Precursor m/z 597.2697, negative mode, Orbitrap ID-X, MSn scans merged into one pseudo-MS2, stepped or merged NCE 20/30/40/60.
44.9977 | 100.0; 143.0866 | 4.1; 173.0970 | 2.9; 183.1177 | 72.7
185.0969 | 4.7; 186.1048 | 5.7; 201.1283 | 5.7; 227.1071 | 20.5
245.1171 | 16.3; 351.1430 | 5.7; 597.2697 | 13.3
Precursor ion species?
[M+HCOO]-
Which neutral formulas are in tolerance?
C26H41N4O7P (+0.4 ppm), C19H45ClN6O8S (+1.2 ppm), C32H40O8 (-1.5 ppm), C29H41FO9 (-3.6 ppm), C33H36N4O4 (-3.9 ppm); 175 CHNOPSFCl formulas within 5 ppm
Composition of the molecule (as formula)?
C32H40O8
Which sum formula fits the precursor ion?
C33H41O10-
Assign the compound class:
Prenol lipids
NPClassifier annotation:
Terpenoids > Sesquiterpenoids > Cycloeudesmane sesquiterpenoids
Substructure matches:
ester; lactone; alcohol
Report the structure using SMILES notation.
C=C1C(=O)OC2C1CCC(C)(O)C13C=CC(C)(C21)C1(C3)C(=O)OC2C3C(C)=CCC3C(C)(O)CC(OC(C)=O)C21
Which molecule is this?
Handelin
Where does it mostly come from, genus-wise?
Chrysanthemum
